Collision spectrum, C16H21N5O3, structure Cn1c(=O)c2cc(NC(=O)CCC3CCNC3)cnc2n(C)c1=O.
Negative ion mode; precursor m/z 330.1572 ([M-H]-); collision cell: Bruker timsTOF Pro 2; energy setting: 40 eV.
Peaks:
160.0152 4;
178.0599 3 (C8H8N3O2-);
190.0480 95;
204.0658 5;
204.0859 3;
205.0739 100;
217.0375 37;
218.0783 2;
244.0568 2 (C11H8N4O3-);
313.1518 3 (C16H19N5O2-);
330.1573 51 (C16H20N5O3-)
Ion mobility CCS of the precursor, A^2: 206.9
